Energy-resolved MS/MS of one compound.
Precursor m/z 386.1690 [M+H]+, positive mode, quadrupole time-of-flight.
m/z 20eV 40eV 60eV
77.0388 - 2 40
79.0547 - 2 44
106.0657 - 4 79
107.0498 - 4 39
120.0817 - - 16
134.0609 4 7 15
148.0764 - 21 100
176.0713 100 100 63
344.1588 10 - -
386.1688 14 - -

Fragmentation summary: 79.0547 C6H7+, 77.0388 C6H5+
Identify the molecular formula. C18H22F3N3O3
Structure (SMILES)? CC(=O)Nc1cc(C(=O)NCC2CCN(C(=O)C(F)(F)F)CC2)ccc1C
Title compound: 3-acetamido-4-methyl-N-{[1-(2,2,2-trifluoroacetyl)piperidin-4-yl]methyl}benzamide
